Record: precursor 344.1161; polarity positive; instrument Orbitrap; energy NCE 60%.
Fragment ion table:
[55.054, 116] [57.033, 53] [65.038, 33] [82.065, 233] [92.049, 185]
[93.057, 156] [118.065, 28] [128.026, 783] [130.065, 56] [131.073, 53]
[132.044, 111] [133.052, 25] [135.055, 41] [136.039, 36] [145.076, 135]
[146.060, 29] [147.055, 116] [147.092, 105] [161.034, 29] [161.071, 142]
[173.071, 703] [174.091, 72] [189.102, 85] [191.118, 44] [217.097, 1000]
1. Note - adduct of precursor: [M+H]+
2. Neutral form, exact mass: 343.1088
3. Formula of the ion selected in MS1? C18H19ClN3O2+
4. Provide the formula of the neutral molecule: C18H18ClN3O2
5. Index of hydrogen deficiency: 11
6. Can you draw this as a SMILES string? O=C(Nc1cccc(N2CCCCC2=O)c1)Nc1ccccc1Cl
